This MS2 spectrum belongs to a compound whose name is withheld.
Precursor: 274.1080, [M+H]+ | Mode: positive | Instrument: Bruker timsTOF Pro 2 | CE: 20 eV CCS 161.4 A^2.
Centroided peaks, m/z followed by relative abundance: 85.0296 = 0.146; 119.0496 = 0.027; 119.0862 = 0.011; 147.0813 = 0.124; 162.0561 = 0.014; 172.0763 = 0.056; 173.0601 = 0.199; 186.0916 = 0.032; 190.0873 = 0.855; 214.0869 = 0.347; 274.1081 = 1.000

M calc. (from [M+H]+): 274.1080 - 1.0073 = 273.1007 Da
A 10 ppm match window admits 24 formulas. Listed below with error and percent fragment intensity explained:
C15H15NO4 +2.3 ppm, 100%
C10H16ClN5O2 +5.4 ppm, 97%
C9H16N5O3P +6.0 ppm, 100%
C8H12FN7O3 +7.9 ppm, 100%
Equal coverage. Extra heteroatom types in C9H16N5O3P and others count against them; C15H15NO4 stands (+2.3 ppm, RDBE 9).
Product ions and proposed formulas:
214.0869 C13H12NO2+, loss of C2H4O2
190.0873 C11H12NO2+, loss of C4H4O2
186.0916 C12H12NO+, loss of C3H4O3
173.0601 C11H9O2+, loss of C4H7NO2
172.0763 C11H10NO+, loss of C4H6O3
147.0813 C10H11O+, loss of C5H5NO3
85.0296 C4H5O2+, loss of C11H11NO2
Annotated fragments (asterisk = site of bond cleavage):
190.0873 *NC(=O)c1coc2ccc(CC)cc12
173.0601 *C(=O)c1coc2ccc(CC)cc12
147.0813 *c1coc2ccc(CC)cc12
85.0296 *C1COC(=O)C1
Conclusion: 5-ethyl-N-[(3S)-5-oxooxolan-3-yl]-1-benzofuran-3-carboxamide, C15H15NO4, C1(=O)CC(NC(=O)c2coc3ccc(CC)cc23)CO1.
